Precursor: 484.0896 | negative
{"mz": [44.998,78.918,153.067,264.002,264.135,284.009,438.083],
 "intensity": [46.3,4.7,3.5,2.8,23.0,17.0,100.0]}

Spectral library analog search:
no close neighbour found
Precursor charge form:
[M+HCOO]-
Determine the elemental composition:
C19H23BrFN3O3
Can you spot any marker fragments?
78.918 = bromide
Which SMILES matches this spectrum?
CC1CCNC(=O)C1NC(=O)C1CCCCN1C(=O)c1ccc(Br)c(F)c1
MS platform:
Orbitrap ID-X
Collision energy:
NCE 20%
